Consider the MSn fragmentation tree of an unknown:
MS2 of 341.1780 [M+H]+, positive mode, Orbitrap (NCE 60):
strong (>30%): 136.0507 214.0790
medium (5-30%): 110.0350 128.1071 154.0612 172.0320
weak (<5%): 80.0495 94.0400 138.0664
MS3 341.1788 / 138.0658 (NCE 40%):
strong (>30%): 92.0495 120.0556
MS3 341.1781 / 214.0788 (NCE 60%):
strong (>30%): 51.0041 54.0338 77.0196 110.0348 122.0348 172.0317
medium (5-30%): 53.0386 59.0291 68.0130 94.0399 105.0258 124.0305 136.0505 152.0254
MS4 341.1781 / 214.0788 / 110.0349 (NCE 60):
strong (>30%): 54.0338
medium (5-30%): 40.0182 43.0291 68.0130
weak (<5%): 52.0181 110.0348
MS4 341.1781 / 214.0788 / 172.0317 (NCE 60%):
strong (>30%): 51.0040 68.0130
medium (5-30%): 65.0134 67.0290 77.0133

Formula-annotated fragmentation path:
C16H23F2N4O2+, minus C10H15F2NO gives C6H8N3O+
C16H23F2N4O2+, minus C7H13NO gives C9H10F2N3O+, minus C5H6F2 gives C4H4N3O+
C16H23F2N4O2+, minus C7H13NO gives C9H10F2N3O+, minus C3H6 gives C6H4F2N3O+
Give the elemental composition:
C16H22F2N4O2
Any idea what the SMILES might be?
CC1CC(C(F)F)n2ncc(C(=O)N3CCOC4CCCC43)c2N1
